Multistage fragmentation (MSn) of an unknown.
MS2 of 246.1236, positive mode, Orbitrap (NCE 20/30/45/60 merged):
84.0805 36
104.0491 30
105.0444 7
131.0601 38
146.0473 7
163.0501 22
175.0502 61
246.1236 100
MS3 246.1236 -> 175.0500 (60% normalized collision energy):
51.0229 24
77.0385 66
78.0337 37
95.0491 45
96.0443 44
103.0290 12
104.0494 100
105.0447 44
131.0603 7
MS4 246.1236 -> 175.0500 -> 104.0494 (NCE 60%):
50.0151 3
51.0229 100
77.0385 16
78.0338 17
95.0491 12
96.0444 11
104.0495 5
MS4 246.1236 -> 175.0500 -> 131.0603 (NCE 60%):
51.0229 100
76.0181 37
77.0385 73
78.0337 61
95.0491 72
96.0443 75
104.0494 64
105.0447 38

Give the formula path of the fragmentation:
C13H16N3O2+ -(C4H9N)-> C9H7N2O2+ -(CO2)-> C8H7N2+
{"adduct": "[M+H]+", "formula": "C13H15N3O2", "smiles": "O=C(O)c1cccn2cc(CN3CCCC3)nc12"}
